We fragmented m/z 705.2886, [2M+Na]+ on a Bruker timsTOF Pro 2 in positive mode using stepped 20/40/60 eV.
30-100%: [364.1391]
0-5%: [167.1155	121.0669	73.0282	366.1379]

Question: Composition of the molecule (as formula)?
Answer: C17H19N5O3
Question: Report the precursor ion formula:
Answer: C34H38N10NaO6+
Question: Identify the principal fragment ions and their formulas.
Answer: 364.1391 C17H19N5NaO3+
Question: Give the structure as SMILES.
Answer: Cc1cc([N+](=O)[O-])ccc1C(=O)NCc1nnc(C2CC2)n1C1CC1
